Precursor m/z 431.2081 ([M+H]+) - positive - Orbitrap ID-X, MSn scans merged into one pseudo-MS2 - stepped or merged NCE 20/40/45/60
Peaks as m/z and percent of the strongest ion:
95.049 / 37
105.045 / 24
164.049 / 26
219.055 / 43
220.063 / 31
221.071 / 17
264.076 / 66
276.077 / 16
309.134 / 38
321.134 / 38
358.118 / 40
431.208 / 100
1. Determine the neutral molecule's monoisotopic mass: 430.2005
2. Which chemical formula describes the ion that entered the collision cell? C25H27N4O3+
3. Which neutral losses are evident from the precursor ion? C4H11N (diethylamine) to 358.118
4. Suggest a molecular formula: C25H26N4O3
5. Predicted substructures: amide; benzene ring; furan; pyrimidine
6. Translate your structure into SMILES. CCN(CC)c1nc2cc(C(=O)NCc3ccc(C)o3)ccc2c(=O)n1-c1ccccc1
